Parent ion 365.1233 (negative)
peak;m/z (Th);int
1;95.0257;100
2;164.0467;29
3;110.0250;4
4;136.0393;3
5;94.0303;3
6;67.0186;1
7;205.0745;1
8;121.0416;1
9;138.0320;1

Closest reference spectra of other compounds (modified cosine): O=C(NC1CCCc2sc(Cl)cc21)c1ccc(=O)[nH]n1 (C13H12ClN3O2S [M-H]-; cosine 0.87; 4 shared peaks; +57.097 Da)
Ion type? [M-H]-
Mass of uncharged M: 366.1304
Formula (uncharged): C17H17F3N4O2
Annotated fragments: 164.0467 C7H6N3O2-
m/z 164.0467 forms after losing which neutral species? C10H10F3N
Molecular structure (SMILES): c1cc(CN2CCC(NC(=O)c3ccc(=O)[nH]n3)C2)ccc1C(F)(F)F
Instrument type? Bruker timsTOF Pro 2
Collision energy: 60 eV
Collision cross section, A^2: 194.3
